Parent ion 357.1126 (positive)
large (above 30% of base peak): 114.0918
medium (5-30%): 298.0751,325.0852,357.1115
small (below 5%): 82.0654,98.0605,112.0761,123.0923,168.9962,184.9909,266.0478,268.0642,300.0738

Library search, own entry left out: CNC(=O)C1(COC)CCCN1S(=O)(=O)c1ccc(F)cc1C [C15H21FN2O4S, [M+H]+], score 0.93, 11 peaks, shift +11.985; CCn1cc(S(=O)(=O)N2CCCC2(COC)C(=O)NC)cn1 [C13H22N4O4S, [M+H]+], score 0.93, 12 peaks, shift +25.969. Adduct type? [M+H]+. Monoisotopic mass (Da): 356.1042. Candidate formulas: C12H18F6O5 (-1.5 ppm), C15H20N2O6S (+3.1 ppm), C11H14ClFN10O (+8.0 ppm); 106 CHNOPSFCl formulas within 10 ppm. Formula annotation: C15H20N2O6S. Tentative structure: CNC(=O)C1(COC)CCCN1S(=O)(=O)c1ccc2c(c1)OCO2. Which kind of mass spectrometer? Bruker timsTOF Pro 2. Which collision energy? 20 eV. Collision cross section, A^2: 175.1.
